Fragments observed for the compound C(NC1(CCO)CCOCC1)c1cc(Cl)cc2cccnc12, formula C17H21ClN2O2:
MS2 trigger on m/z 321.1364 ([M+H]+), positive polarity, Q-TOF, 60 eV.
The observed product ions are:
77.040 6
79.055 4
81.071 4
91.055 4
114.047 3
140.050 6
141.058 67
176.027 100
CCS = 173.3
